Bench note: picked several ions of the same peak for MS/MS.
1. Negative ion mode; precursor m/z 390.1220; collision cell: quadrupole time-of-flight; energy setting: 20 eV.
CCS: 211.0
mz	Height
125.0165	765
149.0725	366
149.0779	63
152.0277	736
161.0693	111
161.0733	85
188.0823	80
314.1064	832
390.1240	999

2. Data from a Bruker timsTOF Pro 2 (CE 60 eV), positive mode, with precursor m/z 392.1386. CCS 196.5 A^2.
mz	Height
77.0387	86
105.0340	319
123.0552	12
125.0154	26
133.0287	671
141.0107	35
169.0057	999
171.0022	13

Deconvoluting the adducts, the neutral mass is 391.1293 from 390.1220 as [M-H]-, 391.1313 from 392.1386 as [M+H]+.
Formula	C19H22ClN3O4
Fragments	from the [M+H]+ precursor, 169.0057 C8H6ClO2+; 141.0107 C7H6ClO+; 133.0287 C8H5O2+; 105.0340 C7H5O+; 77.0387 C6H5+
Name	2-chloro-3-{[4-(3-cyclopropyl-1,2,4-oxadiazol-5-yl)-4-methoxypiperidin-1-yl]methyl}benzoic acid
Smiles	COC1(c2nc(C3CC3)no2)CCN(Cc2cccc(C(=O)O)c2Cl)CC1
